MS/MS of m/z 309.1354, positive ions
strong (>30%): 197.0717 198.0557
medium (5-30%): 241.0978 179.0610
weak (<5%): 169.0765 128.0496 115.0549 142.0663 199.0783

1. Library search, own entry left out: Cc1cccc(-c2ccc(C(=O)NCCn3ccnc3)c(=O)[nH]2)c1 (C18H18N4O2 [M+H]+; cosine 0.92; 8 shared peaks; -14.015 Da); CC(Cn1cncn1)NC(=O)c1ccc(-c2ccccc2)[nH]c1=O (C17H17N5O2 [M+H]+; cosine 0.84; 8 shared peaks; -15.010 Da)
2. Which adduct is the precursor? [M+H]+
3. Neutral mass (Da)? 308.1273
4. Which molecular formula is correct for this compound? C17H16N4O2
5. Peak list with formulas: 241.0978 C14H13N2O2+; 198.0557 C12H8NO2+; 197.0717 C12H9N2O+
6. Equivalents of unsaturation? 12
7. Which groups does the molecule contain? amide, benzene ring, pyridine, imidazole
8. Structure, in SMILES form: C(Cn1ccnc1)NC(=O)c1ccc(-c2ccccc2)[nH]c1=O
9. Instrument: Bruker timsTOF Pro 2
10. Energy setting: 40 eV
11. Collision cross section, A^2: 178.3
